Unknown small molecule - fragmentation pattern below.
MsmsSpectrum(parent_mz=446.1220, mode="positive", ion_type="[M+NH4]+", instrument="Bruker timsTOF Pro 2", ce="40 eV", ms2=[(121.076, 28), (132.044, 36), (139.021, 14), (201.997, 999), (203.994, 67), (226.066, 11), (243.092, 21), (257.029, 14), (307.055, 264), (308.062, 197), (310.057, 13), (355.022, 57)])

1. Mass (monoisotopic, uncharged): 428.0876
2. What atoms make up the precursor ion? C18H25FN3O5S2+
3. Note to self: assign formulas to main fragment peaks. 355.022 C14H12FN2O4S2+, 307.055 C14H12FN2O3S+, 201.997 C7H5FNO3S+
4. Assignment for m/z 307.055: C14H12FN2O3S+
5. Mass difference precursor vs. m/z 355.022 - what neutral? C4H13NO
6. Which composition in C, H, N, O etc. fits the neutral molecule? C18H21FN2O5S2
7. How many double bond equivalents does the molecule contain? 9
8. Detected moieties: amide; sulfone; sulfonamide; benzene ring; aryl fluoride
9. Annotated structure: c1cc(C(=O)Nc2cccc(CS(=O)(=O)C(C)(C)C)c2)cc(F)c1S(N)(=O)=O
